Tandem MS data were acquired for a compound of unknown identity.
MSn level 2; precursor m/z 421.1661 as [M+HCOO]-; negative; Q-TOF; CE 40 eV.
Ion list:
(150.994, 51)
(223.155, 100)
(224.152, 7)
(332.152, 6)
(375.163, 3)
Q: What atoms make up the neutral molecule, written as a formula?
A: C19H25ClN4O2
Q: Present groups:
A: amide; secondary amine; urea; benzene ring; piperidine; aryl chloride
Q: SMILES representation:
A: C1CNCCC1N1C(=O)NC2CN(C(=O)Cc3cccc(Cl)c3)CCC21
